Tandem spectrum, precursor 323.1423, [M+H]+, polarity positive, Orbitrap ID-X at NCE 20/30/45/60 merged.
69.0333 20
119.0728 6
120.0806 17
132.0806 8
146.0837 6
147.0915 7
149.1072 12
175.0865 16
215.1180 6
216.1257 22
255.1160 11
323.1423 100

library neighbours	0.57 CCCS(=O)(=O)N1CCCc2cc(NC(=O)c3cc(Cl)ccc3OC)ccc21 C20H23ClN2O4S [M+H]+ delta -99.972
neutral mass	322.1351
formula	C16H22N2O3S
fragments	216.1257 C13H16N2O+; 175.0865 C10H11N2O+; 149.1072 C9H13N2+; 120.0806 C8H10N+; 69.0333 C4H5O+
smiles	CC(C)S(=O)(=O)Nc1ccc2c(c1)CN(C(=O)C1CC1)CC2
